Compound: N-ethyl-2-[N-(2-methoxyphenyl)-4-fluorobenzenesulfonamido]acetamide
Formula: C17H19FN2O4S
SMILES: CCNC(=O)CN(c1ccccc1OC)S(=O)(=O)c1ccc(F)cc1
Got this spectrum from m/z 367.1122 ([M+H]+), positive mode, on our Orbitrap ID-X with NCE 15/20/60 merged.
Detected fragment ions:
- intense: 208.1208, 136.0755
- moderate: 121.0519
- faint: 120.0442
